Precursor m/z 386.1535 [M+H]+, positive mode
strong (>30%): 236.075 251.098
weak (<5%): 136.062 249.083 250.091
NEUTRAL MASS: 385.1451
CANDIDATE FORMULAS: C18H17F2N7O (-0.1 ppm), C10H21F2N9O3S (+1.6 ppm), C21H16FN7 (+2.9 ppm), C11H24ClN7O6 (-3.7 ppm); 52 CHNOPSFCl formulas within 5 ppm
FORMULA: C21H16FN7
SMILES: CC(Nc1ncnc2nc[nH]c12)c1cc2ccc(F)cc2nc1-c1ccccn1
INSTRUMENT: Orbitrap ID-X
COLLISION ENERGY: NCE 60
